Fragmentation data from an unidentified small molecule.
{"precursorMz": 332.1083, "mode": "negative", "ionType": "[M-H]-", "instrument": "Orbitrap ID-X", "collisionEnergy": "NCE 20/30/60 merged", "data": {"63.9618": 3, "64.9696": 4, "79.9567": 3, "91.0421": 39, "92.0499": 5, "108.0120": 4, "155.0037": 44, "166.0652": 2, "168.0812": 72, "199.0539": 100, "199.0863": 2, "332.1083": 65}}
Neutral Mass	333.1147
Precursor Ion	C16H18N3O3S-
Fragments	199.0539 C8H11N2O2S-; 155.0037 C6H5NO2S-; 108.0120 C2H6NO2S-; 92.0499 C6H6N-; 91.0421 C6H5N-; 79.9567 O3S-; 64.9696 HO2S-; 63.9618 O2S-
Formula	C16H19N3O3S
Rdbe	9
Groups	amide, aniline nitrogen, sulfonamide, benzene ring
Name	2-{[(dimethylamino)sulfonyl]anilino}-N-phenylacetamide
Smiles	CN(C)S(=O)(=O)N(CC(=O)Nc1ccccc1)c1ccccc1
